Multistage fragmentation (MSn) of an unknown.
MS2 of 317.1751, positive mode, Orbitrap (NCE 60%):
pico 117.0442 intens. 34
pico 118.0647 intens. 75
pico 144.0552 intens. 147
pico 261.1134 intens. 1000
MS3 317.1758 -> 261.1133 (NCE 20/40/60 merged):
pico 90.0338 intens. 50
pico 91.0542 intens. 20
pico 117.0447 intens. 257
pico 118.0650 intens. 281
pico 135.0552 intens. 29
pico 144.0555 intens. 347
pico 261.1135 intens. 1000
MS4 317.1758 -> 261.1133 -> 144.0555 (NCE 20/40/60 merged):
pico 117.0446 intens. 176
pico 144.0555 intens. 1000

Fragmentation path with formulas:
C20H21N4+ -(C4H8)-> C16H13N4+
The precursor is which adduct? [M+H]+
State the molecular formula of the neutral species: C20H20N4
Proposed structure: CCC(C)n1c(-c2ccc(C)cc2)nc2nc3ccccc3nc21
